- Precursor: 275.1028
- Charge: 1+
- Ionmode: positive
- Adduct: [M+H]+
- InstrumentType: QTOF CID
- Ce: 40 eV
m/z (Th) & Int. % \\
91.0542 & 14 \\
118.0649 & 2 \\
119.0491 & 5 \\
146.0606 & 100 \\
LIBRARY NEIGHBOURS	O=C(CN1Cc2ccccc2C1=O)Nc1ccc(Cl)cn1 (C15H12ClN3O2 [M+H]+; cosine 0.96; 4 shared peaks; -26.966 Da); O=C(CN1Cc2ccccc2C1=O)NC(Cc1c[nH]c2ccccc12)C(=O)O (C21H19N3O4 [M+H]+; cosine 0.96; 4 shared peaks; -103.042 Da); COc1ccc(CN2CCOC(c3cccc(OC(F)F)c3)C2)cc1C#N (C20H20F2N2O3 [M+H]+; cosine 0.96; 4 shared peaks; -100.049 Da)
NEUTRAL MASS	274.0954
CANDIDATE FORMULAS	C6H16ClFN6O3 (-0.4 ppm), C14H14N2O4 (+0.6 ppm), C8H15N6O3P (+4.4 ppm), C10H21F2O2PS (-4.6 ppm), C8H19ClN2O6 (+8.6 ppm); 33 CHNOPSFCl formulas within 10 ppm
FORMULA	C14H14N2O4
FRAGMENTS	146.0606 C9H8NO+, 119.0491 C8H7O+, 91.0542 C7H7+
DIAGNOSTIC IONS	91.0542 = benzyl/tropylium
SMILES	O=C(CN1Cc2ccccc2C1=O)NC1(C(=O)O)CC1
NAME	1-[2-(1-oxo-2,3-dihydro-1H-isoindol-2-yl)acetamido]cyclopropane-1-carboxylic acid
